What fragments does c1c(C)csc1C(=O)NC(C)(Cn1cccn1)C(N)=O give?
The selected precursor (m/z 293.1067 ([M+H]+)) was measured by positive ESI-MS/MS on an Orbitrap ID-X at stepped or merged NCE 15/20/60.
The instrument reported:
             m/z    интенсивность        отнесение
--------------------------------------------------
        293.1067                4     C13H17N4O2S+
        276.0801               44     C13H14N3O2S+
        248.0851               55      C12H14N3OS+
        225.0693                5     C10H13N2O2S+
        180.0477               12        C9H10NOS+
        152.0524                7         C8H10NS+
        125.0413                3
        125.0052              100          C6H5OS+
        124.0211                5          C6H6NS+
         97.0102                4           C5H5S+
         53.0383                3
